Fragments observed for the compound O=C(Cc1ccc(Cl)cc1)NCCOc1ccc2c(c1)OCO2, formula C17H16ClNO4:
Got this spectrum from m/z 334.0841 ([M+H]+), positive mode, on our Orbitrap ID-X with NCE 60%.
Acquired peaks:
# short, up to 5%
144.0441 [C9H6NO+]
# medium, 5 to 30%
44.0493 [C2H6N+]
# tall, over 30%
125.0150 [C7H6Cl+]; 196.0524 [C10H11ClNO+]
